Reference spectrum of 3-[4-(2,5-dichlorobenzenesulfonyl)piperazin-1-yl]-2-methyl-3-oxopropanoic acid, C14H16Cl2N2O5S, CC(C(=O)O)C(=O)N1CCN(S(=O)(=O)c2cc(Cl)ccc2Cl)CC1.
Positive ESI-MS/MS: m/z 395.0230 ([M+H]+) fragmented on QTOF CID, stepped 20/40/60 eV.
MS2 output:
83.0129:31[C4H3O2+] 112.0634:27[C5H8N2O+] 127.0507:21[C5H7N2O2+] 144.9609:100[C6H3Cl2+] 172.9674:31 208.9229:44[C6H3Cl2O2S+] 294.9997:18 320.9867:87[C11H11Cl2N2O3S+] 377.0127:99[C14H15Cl2N2O4S+] 395.0235:25[C14H17Cl2N2O5S+]
CCS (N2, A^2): 182.5
